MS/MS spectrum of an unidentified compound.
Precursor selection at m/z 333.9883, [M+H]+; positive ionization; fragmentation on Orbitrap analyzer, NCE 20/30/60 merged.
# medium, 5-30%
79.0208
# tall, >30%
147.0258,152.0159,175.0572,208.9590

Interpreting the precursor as [M+H]+ gives M = 333.9883 - 1.0073, i.e. 332.9810 Da.
Allowing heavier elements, C15H12BrNOS fits at -3.8 ppm (RDBE 10).
Explained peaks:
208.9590 C9H6BrO+, loss of C6H7NS
152.0159 C7H6NOS+, loss of C8H7Br
147.0258 C9H7S+, loss of C6H6BrNO
Which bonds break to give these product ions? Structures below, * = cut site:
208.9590 *C(=O)CC(*)c1ccccc1Br
152.0159 *Sc1ccccc1NC(*)=O
Pretty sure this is c1(Br)ccccc1C1CC(=O)Nc2ccccc2S1 - formula checks out as C15H12BrNOS.
